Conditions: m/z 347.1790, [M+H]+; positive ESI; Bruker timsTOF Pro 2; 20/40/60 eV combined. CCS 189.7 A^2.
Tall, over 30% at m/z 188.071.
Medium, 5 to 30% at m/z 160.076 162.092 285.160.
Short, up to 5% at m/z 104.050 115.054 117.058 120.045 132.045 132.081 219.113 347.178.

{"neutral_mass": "346.1715", "candidate_formulas": "C10H28FN6O2PS (+0.3 ppm), C19H26N2O2S (+0.6 ppm), C11H22N8O5 (+1.2 ppm), C16H24F2N2O4 (+3.8 ppm), C12H26F3N4O2P (-8.2 ppm); 56 CHNOPSFCl formulas within 10 ppm", "formula": "C19H26N2O2S", "precursor_ion": "C19H27N2O2S+", "smiles": "CCSC1CCC(N(C)C(=O)c2ccc(N3CCCC3=O)cc2)C1"}
